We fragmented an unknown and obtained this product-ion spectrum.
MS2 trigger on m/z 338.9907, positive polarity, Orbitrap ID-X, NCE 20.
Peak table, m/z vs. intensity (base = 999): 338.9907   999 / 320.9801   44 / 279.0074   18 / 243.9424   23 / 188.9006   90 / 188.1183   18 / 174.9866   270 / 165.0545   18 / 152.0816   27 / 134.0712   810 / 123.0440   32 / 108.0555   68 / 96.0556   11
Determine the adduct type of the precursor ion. [M+H]+. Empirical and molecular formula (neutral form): C12H11BrN4OS. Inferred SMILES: O=C(NC1CN(c2cnccn2)C1)c1cc(Br)cs1. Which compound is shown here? 4-bromo-N-[1-(pyrazin-2-yl)azetidin-3-yl]thiophene-2-carboxamide.
